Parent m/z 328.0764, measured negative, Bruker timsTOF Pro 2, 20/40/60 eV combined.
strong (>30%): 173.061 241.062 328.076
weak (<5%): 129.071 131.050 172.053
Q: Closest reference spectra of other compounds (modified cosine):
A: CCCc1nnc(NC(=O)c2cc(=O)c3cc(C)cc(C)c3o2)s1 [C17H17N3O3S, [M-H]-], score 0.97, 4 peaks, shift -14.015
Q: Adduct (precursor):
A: [M-H]-
Q: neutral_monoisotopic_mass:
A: 329.0834
Q: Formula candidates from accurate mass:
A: C16H15N3O3S (+0.8 ppm), C14H17FNO5P (+2.5 ppm), C10H17F2N3O5S (-6.1 ppm), C8H20ClN7OS2 (-6.8 ppm), C15H18Cl2FN3 (-7.6 ppm); 69 CHNOPSFCl formulas within 10 ppm
Q: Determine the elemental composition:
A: C16H15N3O3S
Q: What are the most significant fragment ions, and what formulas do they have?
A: 173.061 C11H9O2-; 129.071 C10H9-
Q: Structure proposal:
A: CCc1nnc(NC(=O)c2cc(=O)c3cc(C)cc(C)c3o2)s1
